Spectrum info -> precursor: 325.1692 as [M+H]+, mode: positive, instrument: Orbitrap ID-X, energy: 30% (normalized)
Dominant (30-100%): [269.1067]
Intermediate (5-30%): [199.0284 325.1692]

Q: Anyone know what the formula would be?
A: C15H24N4O2S
Q: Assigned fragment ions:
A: 269.1067 C11H17N4O2S+; 199.0284 C6H7N4O2S+
Q: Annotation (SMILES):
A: CCCCCn1c(SC(C)CC)nc2c1c(=O)[nH]c(=O)n2C
